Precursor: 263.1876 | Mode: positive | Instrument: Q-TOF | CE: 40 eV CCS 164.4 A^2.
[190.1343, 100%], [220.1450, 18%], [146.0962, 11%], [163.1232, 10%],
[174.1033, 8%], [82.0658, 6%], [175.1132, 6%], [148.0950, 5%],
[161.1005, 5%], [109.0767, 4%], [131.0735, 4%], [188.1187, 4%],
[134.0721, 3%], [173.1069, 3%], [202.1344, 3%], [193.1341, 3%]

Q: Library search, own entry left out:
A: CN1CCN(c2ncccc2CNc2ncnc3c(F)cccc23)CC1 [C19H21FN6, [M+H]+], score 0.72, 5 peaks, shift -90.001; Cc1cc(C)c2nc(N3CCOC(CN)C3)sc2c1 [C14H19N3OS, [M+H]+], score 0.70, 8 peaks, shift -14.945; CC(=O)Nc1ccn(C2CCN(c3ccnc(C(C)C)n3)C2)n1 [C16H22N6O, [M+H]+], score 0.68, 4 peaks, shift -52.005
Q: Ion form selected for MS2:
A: [M+H]+
Q: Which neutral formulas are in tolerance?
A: C11H23FN4O2 (-0.7 ppm), C14H22N4O (+3.7 ppm), C11H26N4OS (-9.2 ppm), C7H19FN10 (+9.6 ppm); 8 CHNOPSFCl formulas within 10 ppm
Q: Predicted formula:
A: C14H22N4O
Q: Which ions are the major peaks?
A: 220.1450 C12H18N3O+, 190.1343 C11H16N3+, 188.1187 C11H14N3+, 174.1033 C10H12N3+, 82.0658 C5H8N+
Q: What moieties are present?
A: alcohol, tertiary amine, pyrrolidine, pyrimidine
Q: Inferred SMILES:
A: CC1CN(c2ncnc3c2CN(C)CC3)CC1CO
